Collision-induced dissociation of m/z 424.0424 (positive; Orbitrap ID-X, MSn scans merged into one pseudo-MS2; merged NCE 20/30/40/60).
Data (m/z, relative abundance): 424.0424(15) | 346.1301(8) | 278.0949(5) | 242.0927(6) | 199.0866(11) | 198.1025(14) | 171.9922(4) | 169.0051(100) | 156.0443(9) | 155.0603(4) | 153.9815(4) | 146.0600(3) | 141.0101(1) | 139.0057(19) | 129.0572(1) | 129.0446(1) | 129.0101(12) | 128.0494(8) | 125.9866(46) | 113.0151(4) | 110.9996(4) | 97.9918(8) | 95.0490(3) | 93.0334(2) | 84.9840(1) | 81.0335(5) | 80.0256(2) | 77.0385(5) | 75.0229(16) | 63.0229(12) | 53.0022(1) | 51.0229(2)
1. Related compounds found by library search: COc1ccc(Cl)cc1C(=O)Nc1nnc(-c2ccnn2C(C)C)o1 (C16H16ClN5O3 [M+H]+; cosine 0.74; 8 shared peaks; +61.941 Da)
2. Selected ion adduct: [M+H]+
3. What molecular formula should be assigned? C18H19BrClN3O2
4. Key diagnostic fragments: 77.0385 = phenyl
5. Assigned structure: COc1ccc(Cl)cc1C(=O)N1C2CCC1CC(n1cc(Br)cn1)C2
